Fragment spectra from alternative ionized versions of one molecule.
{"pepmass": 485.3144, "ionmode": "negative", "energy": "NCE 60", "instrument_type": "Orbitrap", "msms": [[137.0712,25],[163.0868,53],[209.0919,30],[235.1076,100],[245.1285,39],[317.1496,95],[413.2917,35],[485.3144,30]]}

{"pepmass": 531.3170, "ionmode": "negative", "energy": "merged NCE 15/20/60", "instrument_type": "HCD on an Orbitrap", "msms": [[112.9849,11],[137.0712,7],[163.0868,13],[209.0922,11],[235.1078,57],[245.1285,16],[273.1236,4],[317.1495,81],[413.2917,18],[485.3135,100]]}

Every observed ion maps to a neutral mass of 486.3217 from 485.3144 as [M-H]-; 486.3188 from 531.3170 as [M+HCOO]-.
FORMULA: C27H42N4O4
FRAGMENTS: from the [M+HCOO]- precursor, 413.2917 C24H37N4O2-; 317.1495 C17H21N2O4-; 245.1285 C14H17N2O2-; 235.1078 C12H15N2O3-; 163.0868 C9H11N2O-
SMILES: CCOC(=O)c1c(C)[nH]c(C(=O)N2CCC(CC(=O)N3CCN(C4CCCCC4)CC3)CC2)c1C
